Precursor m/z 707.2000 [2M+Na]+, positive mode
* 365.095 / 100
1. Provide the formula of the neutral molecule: C15H19FN2O4S
2. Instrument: Bruker timsTOF Pro 2
3. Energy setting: 20/40/60 eV combined
4. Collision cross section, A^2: 250.7
